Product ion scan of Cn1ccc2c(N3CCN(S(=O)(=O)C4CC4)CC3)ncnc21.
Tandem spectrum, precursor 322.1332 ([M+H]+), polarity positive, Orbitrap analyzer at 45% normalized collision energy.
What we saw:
**<5%** 173.082 187.097
**5-30%** 161.082 162.090 175.098
**>30%** 148.074 149.082 322.132
